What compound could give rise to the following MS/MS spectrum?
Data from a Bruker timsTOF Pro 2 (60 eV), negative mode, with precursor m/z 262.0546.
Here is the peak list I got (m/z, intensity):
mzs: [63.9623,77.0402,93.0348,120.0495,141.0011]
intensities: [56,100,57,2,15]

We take [M-H]-, so the intact neutral weighs 262.0546 + 1.0073 = 263.0619 Da.
Candidate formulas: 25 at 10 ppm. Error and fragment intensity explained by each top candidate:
C5H15ClFN5O2S -0.1 ppm, 100%
C13H13NO3S +1.0 ppm, 100%
C10H14FNO4S -3.3 ppm, 100%
C7H14N5O2PS +4.9 ppm, 100%
Equal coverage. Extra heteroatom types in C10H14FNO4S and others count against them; C13H13NO3S stands (+1.0 ppm, RDBE 8).
Proposed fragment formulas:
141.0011 C6H5O2S-, loss of C7H7NO
93.0348 C6H5O-, loss of C7H7NO2S
77.0402 C6H5-, loss of C7H7NO3S
63.9623 O2S-, loss of C13H12NO
Substructures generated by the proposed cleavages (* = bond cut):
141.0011 *S(=O)(=O)c1ccccc1
93.0348 *c1ccc(*)c(O)c1
77.0402 *c1ccccc1
Assigned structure Cc1ccc(NS(=O)(=O)c2ccccc2)c(O)c1; molecular formula C13H13NO3S.
